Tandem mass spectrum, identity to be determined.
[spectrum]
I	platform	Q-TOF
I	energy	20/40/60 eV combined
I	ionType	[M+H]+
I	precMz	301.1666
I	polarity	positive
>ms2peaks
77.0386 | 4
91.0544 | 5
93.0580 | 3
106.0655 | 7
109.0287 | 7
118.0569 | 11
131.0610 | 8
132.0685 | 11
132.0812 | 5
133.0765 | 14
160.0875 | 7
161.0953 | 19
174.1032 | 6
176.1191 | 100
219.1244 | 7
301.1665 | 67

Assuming [M+H]+, what neutral mass results? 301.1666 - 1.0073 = 300.1593 Da.
Mass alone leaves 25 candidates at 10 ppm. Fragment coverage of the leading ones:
C16H20N4O2 +2.3 ppm, 95%
C9H17FN10O +7.5 ppm, 91%
C13H24N4O2S -8.9 ppm, 86%
C11H18F2N8 -9.7 ppm, 91%
Since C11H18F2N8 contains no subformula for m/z 109.0287, and C16H20N4O2 yields C6H5O2+, the latter is preferred.
The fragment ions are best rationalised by C16H20N4O2 (delta +2.3 ppm, RDBE 9).
Given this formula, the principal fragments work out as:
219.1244 C11H15N4O+, loss of C5H6O
176.1191 C10H14N3+, loss of C6H7NO2
174.1032 C10H12N3+, loss of C6H9NO2
160.0875 C9H10N3+, loss of C7H11NO2
133.0765 C8H9N2+, loss of C8H12N2O2
132.0685 C8H8N2+, loss of C8H13N2O2
131.0610 C8H7N2+, loss of C8H14N2O2
109.0287 C6H5O2+, loss of C10H16N4
106.0655 C7H8N+, loss of C9H13N3O2
Pretty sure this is Cc1ccoc1C(=O)N1CCCC1c1ccc(N(C)C)nn1 - formula checks out as C16H20N4O2.
